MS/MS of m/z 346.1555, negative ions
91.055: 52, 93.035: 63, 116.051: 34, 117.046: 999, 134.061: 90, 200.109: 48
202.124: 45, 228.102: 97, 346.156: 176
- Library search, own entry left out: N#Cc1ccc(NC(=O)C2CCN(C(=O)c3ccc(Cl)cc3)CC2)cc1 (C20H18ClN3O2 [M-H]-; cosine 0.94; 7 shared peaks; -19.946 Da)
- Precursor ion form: [M-H]-
- Which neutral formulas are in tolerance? C21H21N3O2 (-1.7 ppm), C13H28ClF2N3OS (+5.2 ppm), C20H26ClNO2 (-7.0 ppm), C13H26ClN7S (-9.0 ppm); 48 CHNOPSFCl formulas within 10 ppm
- Give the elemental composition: C21H21N3O2
- Exercise: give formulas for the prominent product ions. 228.102 C14H14NO2-; 202.124 C13H16NO-; 200.109 C13H14NO-; 134.061 C8H8NO-; 117.046 C7H5N2-; 116.051 C8H6N-; 93.035 C6H5O-; 91.055 C7H7-
- Which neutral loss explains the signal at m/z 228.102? C7H6N2
- Connectivity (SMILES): O=C(c1ccccc1C)N1CCC(C(=O)Nc2cccc(C#N)c2)CC1
- Instrument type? Bruker timsTOF Pro 2
- CE: 40 eV
- Collision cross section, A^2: 204.0
